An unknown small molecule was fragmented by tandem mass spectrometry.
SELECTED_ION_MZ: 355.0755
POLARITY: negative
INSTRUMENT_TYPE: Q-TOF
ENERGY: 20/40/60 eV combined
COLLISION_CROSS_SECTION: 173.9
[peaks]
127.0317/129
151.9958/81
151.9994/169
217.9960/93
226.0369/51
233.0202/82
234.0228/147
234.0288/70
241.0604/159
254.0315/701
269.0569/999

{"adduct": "[M+HCOO]-", "neutral_mass": "310.0763", "precursor_ion": "C13H15F4N2O3S-", "fragments": "269.0569 C12H11F2N2OS-, 127.0317 C5H4FN2O-", "formula": "C12H14F4N2OS", "rdbe": "5", "groups": "amide, aniline nitrogen, thioether, benzene ring, trifluoromethyl, aryl fluoride", "smiles": "CSc1ccc(NCC(=O)N(C)CC(F)(F)F)cc1F"}
